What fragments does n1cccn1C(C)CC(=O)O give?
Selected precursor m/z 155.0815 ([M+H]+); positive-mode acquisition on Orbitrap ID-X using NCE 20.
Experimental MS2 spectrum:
mass/charge = 69.033,69.044,137.071,155.081,87.044,43.018
Int. = 1.00,0.40,0.33,0.26,0.08,0.04
